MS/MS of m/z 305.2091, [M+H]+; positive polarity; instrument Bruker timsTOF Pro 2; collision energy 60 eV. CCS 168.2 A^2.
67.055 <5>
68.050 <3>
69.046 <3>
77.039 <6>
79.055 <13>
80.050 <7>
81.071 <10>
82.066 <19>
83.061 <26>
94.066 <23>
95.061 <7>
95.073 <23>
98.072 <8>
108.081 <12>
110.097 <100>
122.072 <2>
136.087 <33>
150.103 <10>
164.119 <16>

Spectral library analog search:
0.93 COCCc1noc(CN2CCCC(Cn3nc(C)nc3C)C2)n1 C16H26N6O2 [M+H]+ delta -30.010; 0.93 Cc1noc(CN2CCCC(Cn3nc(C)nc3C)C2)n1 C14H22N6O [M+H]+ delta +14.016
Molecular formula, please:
C15H24N6O
Write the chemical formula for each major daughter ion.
136.087 C7H10N3+, 110.097 C7H12N+, 83.061 C4H7N2+
What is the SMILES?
CCc1noc(CN2CCCC(Cn3nc(C)nc3C)C2)n1
